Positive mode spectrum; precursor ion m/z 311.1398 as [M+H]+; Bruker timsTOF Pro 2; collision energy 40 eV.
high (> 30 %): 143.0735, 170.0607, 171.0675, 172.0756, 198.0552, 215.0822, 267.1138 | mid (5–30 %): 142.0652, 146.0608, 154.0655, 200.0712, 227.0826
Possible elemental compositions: C13H21F3N2OS (-0.5 ppm), C15H19FN2O4 (-1.2 ppm), C18H18N2O3 (+2.5 ppm), C12H20F2N2O5 (-4.9 ppm), C13H24FO5P (-6.5 ppm); 39 CHNOPSFCl formulas within 10 ppm. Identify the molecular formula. C18H18N2O3. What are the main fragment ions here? 215.0822 C12H11N2O2+; 198.0552 C12H8NO2+; 170.0607 C11H8NO+. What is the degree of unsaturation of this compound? 11. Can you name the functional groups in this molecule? amide; alcohol; benzene ring; pyridine. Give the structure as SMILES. O=C(NC1CC12CC(O)C2)c1ccc(=O)n(-c2ccccc2)c1. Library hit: N-{5-hydroxyspiro[2.3]hexan-1-yl}-6-oxo-1-phenyl-1,6-dihydropyridine-3-carboxamide.
